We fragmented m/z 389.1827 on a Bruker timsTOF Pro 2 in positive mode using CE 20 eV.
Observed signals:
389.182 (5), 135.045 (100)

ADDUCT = [M+H]+
CANDIDATE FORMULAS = C19H24N4O5 (+1.9 ppm), C13H26F2N4O7 (-3.9 ppm), C16H26ClFN6O2 (-9.2 ppm); 100 CHNOPSFCl formulas within 10 ppm
FORMULA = C19H24N4O5
PRECURSOR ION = C19H25N4O5+
FRAGMENTS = 135.045 C8H7O2+
RDBE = 10
GROUPS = amide; benzene ring
SMILES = CCn1c(C2OCCC2C)nn(CC(=O)NCc2ccc3c(c2)OCO3)c1=O
